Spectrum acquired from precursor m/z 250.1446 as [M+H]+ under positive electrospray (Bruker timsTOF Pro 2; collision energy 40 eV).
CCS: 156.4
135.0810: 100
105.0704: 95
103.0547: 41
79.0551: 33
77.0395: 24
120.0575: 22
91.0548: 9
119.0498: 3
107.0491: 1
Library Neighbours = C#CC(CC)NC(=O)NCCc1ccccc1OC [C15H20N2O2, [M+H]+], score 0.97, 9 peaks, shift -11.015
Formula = C14H19NO3
Smiles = COc1ccc(CCN2CCCC2C(=O)O)cc1
